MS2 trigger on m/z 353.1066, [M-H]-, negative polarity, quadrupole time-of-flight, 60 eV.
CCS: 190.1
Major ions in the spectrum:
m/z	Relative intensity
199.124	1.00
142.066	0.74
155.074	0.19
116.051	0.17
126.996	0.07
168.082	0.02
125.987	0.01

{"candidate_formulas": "C15H16F2N4O4 (-0.2 ppm), C20H19ClN2O2 (+1.0 ppm), C17H20ClFN2O3 (-2.2 ppm), C12H17F3N4O5 (-3.5 ppm); 95 CHNOPSFCl formulas within 10 ppm", "formula": "C20H19ClN2O2", "fragments": "199.124 C13H15N2-; 155.074 C11H9N-; 142.066 C10H8N-", "groups": "amide; phenol; benzene ring; indole; piperidine; aryl chloride", "smiles": "O=C(c1cc(Cl)ccc1O)N1CCC(c2c[nH]c3ccccc23)CC1"}
